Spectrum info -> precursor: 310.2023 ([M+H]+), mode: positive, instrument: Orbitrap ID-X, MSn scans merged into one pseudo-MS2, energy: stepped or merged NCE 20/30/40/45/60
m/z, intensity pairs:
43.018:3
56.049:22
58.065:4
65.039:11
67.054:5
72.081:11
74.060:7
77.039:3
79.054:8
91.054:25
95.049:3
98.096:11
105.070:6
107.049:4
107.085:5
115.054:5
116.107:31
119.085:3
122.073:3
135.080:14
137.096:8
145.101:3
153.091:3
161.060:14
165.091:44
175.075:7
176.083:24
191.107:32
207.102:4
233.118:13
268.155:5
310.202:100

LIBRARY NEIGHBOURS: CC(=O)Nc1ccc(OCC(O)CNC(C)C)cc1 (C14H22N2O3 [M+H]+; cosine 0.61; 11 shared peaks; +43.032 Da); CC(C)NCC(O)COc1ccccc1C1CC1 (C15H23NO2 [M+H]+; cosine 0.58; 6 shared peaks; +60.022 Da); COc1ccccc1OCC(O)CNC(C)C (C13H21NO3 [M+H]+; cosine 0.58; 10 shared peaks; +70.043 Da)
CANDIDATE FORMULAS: C14H28FNO5 (-0.4 ppm), C17H27NO4 (+3.3 ppm), C15H29F2NOS (+4.0 ppm), C15H24FN5O (-4.7 ppm); 7 CHNOPSFCl formulas within 5 ppm
FORMULA: C17H27NO4
FRAGMENTS: 233.118 C14H17O3+; 191.107 C12H15O2+; 176.083 C11H12O2+; 165.091 C10H13O2+; 161.060 C10H9O2+; 135.080 C9H11O+; 116.107 C6H14NO+; 56.049 C3H6N+
RDBE: 5
CLASS: Benzenoids / Phenol esters
SMILES: CC(=O)Oc1c(C)cc(OCC(O)CNC(C)C)c(C)c1C
NAME: Metipranolol
